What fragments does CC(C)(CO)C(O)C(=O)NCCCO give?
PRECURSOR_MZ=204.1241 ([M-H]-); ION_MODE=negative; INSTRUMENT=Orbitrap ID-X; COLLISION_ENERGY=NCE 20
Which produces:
71.050|24 <C4H7O->
74.061|6 <C3H8NO->
99.045|6 <C5H7O2->
102.055|35 <C4H8NO2->
126.092|3 <C7H12NO->
129.055|3 <C6H9O3->
204.123|100 <C9H18NO4->
